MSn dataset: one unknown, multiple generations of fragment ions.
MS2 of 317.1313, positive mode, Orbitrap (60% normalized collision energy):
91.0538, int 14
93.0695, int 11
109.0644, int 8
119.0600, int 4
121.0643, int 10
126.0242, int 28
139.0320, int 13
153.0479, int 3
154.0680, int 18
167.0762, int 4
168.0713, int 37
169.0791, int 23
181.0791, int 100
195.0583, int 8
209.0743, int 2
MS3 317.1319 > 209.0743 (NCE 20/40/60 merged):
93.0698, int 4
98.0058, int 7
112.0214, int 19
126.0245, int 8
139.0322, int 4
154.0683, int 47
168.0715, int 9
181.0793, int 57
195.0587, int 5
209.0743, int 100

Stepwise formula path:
C17H21N2O2S+ -(C7H8O)-> C10H13N2OS+
Q: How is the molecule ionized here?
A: [M+H]+
Q: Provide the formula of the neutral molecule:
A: C17H20N2O2S
Q: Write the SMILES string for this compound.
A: Cc1cccc(OCC(=O)Nc2nc3c(s2)CCC(C)C3)c1
Q: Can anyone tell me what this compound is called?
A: 2-(3-methylphenoxy)-N-(5-methyl-4,5,6,7-tetrahydro-1,3-benzothiazol-2-yl)acetamide
